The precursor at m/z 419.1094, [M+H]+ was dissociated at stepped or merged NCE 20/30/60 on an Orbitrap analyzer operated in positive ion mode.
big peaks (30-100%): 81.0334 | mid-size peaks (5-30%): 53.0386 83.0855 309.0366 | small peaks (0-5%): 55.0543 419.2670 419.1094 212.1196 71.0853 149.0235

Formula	C20H22N2O4S2
Rdbe	11
Groups	amide, benzene ring, furan, thiazole
Smiles	CS(=O)(=O)c1ccc2nc(N(Cc3ccco3)C(=O)C3CCCCC3)sc2c1
